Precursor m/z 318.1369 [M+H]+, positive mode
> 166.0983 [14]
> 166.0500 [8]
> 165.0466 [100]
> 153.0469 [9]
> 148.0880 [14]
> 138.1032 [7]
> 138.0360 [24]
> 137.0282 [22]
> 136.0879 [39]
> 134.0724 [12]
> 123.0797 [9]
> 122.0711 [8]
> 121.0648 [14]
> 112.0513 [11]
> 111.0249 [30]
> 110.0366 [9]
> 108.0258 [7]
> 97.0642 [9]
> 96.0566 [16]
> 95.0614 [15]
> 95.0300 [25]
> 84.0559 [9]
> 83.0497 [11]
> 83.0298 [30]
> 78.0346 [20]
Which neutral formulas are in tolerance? C14H23NO5S (-0.2 ppm), C12H17F2N5O3 (-1.0 ppm), C15H16FN5O2 (+2.6 ppm), C14H21ClFN3O2 (-3.2 ppm), C11H21F2NO7 (+3.2 ppm); 42 CHNOPSFCl formulas within 10 ppm. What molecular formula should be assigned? C15H16FN5O2. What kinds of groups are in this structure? benzene ring; aryl fluoride. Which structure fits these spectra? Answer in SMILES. Cc1nnc(C2OCCC2CNc2nc3cccc(F)c3o2)[nH]1. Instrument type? Bruker timsTOF Pro 2. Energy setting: 60 eV. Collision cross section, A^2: 169.7.
